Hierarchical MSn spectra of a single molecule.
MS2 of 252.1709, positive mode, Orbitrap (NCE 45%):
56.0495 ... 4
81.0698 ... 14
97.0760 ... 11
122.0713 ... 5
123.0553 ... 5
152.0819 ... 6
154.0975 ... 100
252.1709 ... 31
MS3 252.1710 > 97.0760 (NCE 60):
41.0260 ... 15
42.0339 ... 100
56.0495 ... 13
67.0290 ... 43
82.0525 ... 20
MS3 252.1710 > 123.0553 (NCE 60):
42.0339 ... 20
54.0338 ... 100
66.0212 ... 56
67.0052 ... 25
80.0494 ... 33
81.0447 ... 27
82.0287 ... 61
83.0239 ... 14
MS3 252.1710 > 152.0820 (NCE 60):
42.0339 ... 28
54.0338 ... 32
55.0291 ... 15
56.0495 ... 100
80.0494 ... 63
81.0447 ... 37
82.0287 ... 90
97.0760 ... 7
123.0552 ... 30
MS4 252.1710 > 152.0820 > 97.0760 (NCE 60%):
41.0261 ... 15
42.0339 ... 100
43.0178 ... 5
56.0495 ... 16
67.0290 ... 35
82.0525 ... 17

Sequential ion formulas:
C13H22N3O2+ -(C8H13NO2)-> C5H9N2+
C13H22N3O2+ -(C7H15NO)-> C6H7N2O+
C13H22N3O2+ -(C6H12O)-> C7H10N3O+ -(C2HNO)-> C5H9N2+
Which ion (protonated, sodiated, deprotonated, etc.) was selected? [M+H]+. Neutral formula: C13H21N3O2. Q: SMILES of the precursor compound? COc1nc(C)cc(N(C)CC2(O)CCCC2)n1.
